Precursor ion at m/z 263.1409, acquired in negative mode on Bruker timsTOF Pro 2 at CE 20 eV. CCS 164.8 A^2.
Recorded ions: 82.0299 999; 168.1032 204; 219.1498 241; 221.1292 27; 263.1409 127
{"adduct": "[M-H]-", "neutral_mass": "264.1474", "formula": "C14H20N2O3", "smiles": "Cc1cc(CN2C(C(=O)O)CC3CCCCC32)no1"}
